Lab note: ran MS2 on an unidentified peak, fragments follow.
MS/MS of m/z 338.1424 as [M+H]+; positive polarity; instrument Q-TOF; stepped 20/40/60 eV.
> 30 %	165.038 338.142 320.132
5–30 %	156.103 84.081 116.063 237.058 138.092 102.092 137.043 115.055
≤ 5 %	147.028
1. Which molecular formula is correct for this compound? C17H23NO4S
2. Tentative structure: O=C(CCS(=O)(=O)c1ccc2c(c1)CCC2)N1CCC(O)CC1
